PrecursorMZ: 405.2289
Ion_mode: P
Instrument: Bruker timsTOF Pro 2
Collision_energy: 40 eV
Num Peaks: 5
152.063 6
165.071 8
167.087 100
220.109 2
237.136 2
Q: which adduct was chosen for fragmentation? [M+H]+. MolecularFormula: C24H28N4O2. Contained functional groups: amide; tertiary amine; benzene ring; piperidine; pyrazole. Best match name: 3-{1-[2-(diphenylmethoxy)ethyl]piperidin-3-yl}-1H-pyrazole-4-carboxamide. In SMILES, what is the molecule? NC(=O)c1c[nH]nc1C1CCCN(CCOC(c2ccccc2)c2ccccc2)C1.
